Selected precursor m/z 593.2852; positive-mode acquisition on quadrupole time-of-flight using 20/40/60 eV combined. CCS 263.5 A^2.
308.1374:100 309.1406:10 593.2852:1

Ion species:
[2M+Na]+
Provide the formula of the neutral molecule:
C16H19N3O2
What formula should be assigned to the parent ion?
C32H38N6NaO4+
